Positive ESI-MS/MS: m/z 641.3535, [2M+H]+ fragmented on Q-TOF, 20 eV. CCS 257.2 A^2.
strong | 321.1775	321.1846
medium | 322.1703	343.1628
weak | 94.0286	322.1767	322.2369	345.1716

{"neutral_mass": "320.1736", "formula": "C17H24N2O4", "fragments": "94.0286 C5H4NO+", "name": "1-[(4aS,7aR)-4-methyl-octahydropyrrolo[3,4-b][1,4]oxazin-6-yl]-2-(2-methoxy-4-methylphenoxy)ethan-1-one", "smiles": "COc1cc(C)ccc1OCC(=O)N1CC2OCCN(C)C2C1"}
